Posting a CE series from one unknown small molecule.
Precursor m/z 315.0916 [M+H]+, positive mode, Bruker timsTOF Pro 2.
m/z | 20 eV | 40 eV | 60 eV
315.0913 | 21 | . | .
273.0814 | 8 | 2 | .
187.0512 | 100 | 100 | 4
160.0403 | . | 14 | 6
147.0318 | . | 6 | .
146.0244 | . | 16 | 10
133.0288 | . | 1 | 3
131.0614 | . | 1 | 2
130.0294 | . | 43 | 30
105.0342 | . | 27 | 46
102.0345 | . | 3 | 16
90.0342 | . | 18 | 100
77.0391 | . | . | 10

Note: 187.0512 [C10H7N2O2+] is the top peak at low CE, replaced by 90.0342 [C6H4N+] once the energy is high.
- Formula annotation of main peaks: 187.0512 C10H7N2O2+; 130.0294 C8H4NO+; 105.0342 C7H5O+; 102.0345 C7H4N+; 90.0342 C6H4N+
- Neutral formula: C15H14N4O2S
- Which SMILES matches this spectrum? CCc1cnc(NC(=O)c2ccccc2-c2nnc(C)o2)s1
